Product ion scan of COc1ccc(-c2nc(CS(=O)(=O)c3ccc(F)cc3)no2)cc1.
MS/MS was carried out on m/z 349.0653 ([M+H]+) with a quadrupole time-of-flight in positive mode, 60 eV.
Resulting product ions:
m/z, Intensität, Zuordnung
77.039, 23, C6H5+
92.026, 13, C6H4O+
107.050, 20, 
115.001, 3, C5H4FS+
133.053, 7, 
135.045, 100, 
144.044, 3, C9H6NO+
158.061, 4, 
159.068, 8, 
Ion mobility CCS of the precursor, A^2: 177.2
